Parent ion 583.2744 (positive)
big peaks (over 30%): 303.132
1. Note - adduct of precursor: [2M+Na]+
2. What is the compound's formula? C14H20N2O4
3. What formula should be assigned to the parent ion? C28H40N4NaO8+
4. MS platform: Bruker timsTOF Pro 2
5. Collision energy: 20 eV
6. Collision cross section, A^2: 232.5
